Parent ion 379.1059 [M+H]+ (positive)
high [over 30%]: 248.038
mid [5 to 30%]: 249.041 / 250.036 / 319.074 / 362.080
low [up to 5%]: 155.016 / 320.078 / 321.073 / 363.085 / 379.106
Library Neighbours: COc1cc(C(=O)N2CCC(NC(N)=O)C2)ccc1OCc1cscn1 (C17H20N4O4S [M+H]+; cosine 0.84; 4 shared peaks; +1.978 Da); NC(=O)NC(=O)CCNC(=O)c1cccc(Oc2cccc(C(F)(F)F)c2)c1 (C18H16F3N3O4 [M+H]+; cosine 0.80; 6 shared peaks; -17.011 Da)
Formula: C16H18N4O5S
Fragments: 362.080 C16H16N3O5S+; 319.074 C15H15N2O4S+; 248.038 C12H10NO3S+; 155.016 C7H7O2S+
Neutral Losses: H3N (ammonia) to 362.080
Name: N-[3-(carbamoylamino)-3-oxopropyl]-1-(4-methylbenzenesulfonyl)-1H-pyrrole-3-carboxamide
Smiles: Cc1ccc(S(=O)(=O)n2ccc(C(=O)NCCC(=O)NC(N)=O)c2)cc1
Instrument: Bruker timsTOF Pro 2
Collision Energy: 20 eV
Ccs: 195.6
